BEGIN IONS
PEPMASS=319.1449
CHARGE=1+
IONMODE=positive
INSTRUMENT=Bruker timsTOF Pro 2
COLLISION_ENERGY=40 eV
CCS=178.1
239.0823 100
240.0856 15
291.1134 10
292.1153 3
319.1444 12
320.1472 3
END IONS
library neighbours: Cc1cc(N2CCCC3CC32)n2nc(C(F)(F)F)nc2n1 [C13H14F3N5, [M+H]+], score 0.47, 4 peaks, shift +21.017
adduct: [M+H]+
formula: C20H18N2O2
fragments: 291.1134 C18H15N2O2+, 239.0823 C14H11N2O2+
neutral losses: C2H4 (ethylene) to 291.1134
smiles: O=C1C2C3C=CC(CC3)C2C(=O)N1Cc1ccc2ncccc2c1
